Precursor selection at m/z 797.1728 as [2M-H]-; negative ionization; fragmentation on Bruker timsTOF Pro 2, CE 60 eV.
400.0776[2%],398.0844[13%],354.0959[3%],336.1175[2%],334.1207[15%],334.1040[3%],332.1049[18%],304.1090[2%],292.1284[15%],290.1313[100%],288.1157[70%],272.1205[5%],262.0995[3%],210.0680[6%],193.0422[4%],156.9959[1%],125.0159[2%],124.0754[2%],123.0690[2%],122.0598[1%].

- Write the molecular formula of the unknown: C18H22ClNO5S
- Any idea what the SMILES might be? CC(C)(Cc1cccc(Cl)c1)C(=O)N1CC2(C1)C(C(=O)O)CCS2(=O)=O
